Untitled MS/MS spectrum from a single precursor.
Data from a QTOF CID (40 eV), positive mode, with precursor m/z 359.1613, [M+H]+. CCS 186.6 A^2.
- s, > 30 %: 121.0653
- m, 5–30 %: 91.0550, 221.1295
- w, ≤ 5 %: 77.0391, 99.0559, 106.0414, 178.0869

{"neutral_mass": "358.1529", "precursor_ion": "C19H23N2O5+", "fragments": "221.1295 C12H17N2O2+, 121.0653 C8H9O+, 91.0550 C7H7+", "diagnostic_ions": "91.0550 = benzyl/tropylium", "formula": "C19H22N2O5", "rdbe": "10", "groups": "methoxy; urea; benzene ring", "smiles": "COc1cccc(CN(C)C(=O)NCCOc2ccc3c(c2)OCO3)c1"}
